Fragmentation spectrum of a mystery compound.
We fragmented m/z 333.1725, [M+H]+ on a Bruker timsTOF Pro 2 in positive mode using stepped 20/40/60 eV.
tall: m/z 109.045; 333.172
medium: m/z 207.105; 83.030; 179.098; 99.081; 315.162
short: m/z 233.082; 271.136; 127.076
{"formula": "C17H21FN4O2", "name": "N-{1-[(2-fluorophenyl)methyl]-5-methyl-1H-1,2,3-triazol-4-yl}-2-methyloxane-3-carboxamide", "smiles": "n1(Cc2ccccc2F)nnc(NC(=O)C2CCCOC2C)c1C"}
